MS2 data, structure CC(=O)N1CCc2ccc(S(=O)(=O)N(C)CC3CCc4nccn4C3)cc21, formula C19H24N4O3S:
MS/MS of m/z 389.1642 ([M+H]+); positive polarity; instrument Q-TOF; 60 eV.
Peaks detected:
121.0765 (100, C7H9N2+), 82.0529 (20, C4H6N2+), 95.0608 (16, C5H7N2+), 107.0606 (12, C6H7N2+), 118.0656 (10, C8H8N+), 160.0762 (7, C10H10NO+), 150.1033 (7, C8H12N3+), 136.0953 (6)
